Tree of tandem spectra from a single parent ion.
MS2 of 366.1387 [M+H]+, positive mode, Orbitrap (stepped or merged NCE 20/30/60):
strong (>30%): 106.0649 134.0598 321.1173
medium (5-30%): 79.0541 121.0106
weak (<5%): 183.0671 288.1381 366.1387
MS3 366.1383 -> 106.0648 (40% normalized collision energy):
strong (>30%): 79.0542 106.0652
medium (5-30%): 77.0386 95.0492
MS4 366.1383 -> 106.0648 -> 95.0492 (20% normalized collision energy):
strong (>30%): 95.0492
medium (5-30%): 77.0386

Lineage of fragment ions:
C19H20N5OS+ -(C12H12N4OS)-> C7H8N+
FORMULA	C19H19N5OS
SMILES	c1cccc(C(Sc2nc(N(C)C)c(C#N)c(CC)c2C#N)C(N)=O)c1
